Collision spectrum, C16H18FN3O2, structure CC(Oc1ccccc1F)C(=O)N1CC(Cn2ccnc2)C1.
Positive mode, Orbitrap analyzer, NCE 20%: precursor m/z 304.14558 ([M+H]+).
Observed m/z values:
Major, > 30 %: 304.14570. Moderate, 5–30 %: 193.12094 / 107.06028. Minor, ≤ 5 %: 192.11317 / 139.05545 / 138.10255 / 70.06504 / 69.04461.
